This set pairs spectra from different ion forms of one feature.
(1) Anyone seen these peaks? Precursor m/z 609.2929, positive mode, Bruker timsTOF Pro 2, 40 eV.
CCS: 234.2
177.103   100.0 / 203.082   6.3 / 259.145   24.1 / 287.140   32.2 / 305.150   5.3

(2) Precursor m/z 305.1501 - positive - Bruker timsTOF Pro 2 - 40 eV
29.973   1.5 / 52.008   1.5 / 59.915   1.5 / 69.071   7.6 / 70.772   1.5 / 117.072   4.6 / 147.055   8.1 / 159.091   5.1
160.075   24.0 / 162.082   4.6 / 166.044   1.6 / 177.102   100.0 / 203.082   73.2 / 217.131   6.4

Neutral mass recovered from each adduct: 304.1428 from 609.2929 as [2M+H]+; 304.1428 from 305.1501 as [M+H]+.
FORMULA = C16H20N2O4
FRAGMENTS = from the [M+H]+ precursor, 203.082 C11H11N2O2+; 177.102 C10H13N2O+; 160.075 C10H10NO+; 147.055 C8H7N2O+; 69.071 C5H9+
SMILES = CC(C)(CC(=O)Nc1cccc(N2CCCC2=O)c1)C(=O)O
